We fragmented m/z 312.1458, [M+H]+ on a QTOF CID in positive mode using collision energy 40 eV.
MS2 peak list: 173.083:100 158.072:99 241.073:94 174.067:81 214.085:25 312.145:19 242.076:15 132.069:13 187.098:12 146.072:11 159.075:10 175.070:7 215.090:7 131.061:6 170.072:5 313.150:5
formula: C16H17N5O2
smiles: c1(C)cc(-c2noc(CC(=O)NCC3CC3)n2)cc2nc[nH]c12
